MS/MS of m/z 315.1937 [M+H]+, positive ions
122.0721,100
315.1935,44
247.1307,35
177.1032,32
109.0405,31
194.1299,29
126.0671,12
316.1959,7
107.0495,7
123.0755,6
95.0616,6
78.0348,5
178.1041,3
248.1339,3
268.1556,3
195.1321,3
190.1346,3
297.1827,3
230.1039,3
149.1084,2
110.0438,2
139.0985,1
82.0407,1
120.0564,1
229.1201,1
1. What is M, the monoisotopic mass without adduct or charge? 314.1855
2. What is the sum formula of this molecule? C16H22N6O
3. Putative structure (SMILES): Cc1cc(C(=O)NC2(c3nnc[nH]3)CCC2)nn1C(C)C1CC1
4. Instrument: Bruker timsTOF Pro 2
5. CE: stepped 20/40/60 eV
6. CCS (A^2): 179.8
